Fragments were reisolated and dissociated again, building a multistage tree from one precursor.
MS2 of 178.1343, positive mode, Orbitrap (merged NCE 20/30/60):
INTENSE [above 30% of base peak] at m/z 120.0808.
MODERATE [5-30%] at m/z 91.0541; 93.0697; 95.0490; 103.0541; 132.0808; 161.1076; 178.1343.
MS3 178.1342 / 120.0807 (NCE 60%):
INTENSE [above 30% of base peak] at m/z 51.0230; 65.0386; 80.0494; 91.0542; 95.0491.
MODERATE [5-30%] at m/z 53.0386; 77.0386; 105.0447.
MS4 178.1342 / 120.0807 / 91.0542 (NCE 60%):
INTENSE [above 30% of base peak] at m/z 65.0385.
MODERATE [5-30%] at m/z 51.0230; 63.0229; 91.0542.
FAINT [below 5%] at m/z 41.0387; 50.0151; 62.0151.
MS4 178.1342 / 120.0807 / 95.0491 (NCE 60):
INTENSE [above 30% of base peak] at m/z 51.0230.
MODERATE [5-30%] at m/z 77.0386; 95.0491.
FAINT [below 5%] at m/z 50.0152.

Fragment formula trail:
C10H16N3+, minus C2H6N2 gives C8H10N+, minus CH3N gives C7H7+
Which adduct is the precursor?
[M+H]+
Which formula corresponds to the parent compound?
C10H15N3
Annotation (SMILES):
CC(N)=NCc1cccc(CN)c1
